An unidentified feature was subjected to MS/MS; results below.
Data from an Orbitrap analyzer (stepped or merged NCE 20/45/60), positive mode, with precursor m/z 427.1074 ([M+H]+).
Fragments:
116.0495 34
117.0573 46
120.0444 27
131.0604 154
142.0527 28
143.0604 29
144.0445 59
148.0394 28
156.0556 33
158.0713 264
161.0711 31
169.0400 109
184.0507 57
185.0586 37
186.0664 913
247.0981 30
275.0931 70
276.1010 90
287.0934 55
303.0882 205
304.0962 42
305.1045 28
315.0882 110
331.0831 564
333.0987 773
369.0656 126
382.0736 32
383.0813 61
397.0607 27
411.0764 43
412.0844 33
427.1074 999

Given [M+H]+, one obtains M = 427.1074 - 1.0073 = 426.1001 Da.
Formula: C20H18N4O5S, +0.8 ppm, RDBE 14 (one of 135 candidates at 5 ppm).
Assigned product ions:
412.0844 C19H16N4O5S+, loss of a methyl radical (CH3)
411.0764 C19H15N4O5S+, loss of CH4
383.0813 C18H15N4O4S+, loss of C2H4O
369.0656 C17H13N4O4S+, loss of C3H6O
333.0987 C18H13N4O3+, loss of C2H6O2S
331.0831 C18H11N4O3+, loss of C2H8O2S
315.0882 C18H11N4O2+, loss of C2H8O3S
303.0882 C17H11N4O2+, loss of C3H8O3S
287.0934 C17H11N4O+, loss of C3H8O4S
Final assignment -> 6-(2,3-dimethoxyphenyl)-3-(methylsulfonyl)-1-phenyl-1,5-dihydro-4H-pyrazolo[3,4-d]pyrimidin-4-one, C20H18N4O5S, c1ccccc1-n1nc(S(C)(=O)=O)c2c(=O)[nH]c(-c3cccc(OC)c3OC)nc21
Be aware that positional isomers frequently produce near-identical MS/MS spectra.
